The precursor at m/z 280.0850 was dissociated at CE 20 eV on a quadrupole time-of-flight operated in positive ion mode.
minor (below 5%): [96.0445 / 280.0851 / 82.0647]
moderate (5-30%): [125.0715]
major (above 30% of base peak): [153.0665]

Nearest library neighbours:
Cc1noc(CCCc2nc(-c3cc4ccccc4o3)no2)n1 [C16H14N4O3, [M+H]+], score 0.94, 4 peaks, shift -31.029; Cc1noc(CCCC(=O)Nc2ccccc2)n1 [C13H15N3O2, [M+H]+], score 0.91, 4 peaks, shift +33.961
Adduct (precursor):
[M+H]+
Chemical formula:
C13H14ClN3O2
Parent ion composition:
C13H15ClN3O2+
Output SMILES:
Cc1noc(CCCC(=O)Nc2cccc(Cl)c2)n1
Exam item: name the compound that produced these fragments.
N-(3-chlorophenyl)-4-(3-methyl-1,2,4-oxadiazol-5-yl)butanamide
